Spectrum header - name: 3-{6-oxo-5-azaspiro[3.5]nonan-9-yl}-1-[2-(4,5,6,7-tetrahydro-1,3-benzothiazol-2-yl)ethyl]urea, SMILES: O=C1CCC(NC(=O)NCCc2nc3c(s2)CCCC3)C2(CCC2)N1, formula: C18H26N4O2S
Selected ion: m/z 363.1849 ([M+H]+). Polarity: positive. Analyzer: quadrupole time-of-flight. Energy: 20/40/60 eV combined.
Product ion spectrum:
138.0374 6 C7H8NS+
153.0609 9 C8H11NS+
154.0684 13 C8H12NS+
166.0689 42 C9H12NS+
183.0953 11 C9H15N2S+
209.0747 100 C10H13N2OS+
211.0716 6
363.1854 21 C18H27N4O2S+
Ion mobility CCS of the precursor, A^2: 187.7
